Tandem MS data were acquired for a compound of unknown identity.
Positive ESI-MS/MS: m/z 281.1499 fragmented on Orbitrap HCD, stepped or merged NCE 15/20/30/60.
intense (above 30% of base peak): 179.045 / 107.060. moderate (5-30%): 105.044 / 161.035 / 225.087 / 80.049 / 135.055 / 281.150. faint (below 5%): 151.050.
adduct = [M+H]+
formula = C14H20N2O4
smiles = CCOC(=O)C(NC(=O)OC(C)(C)C)c1ccncc1
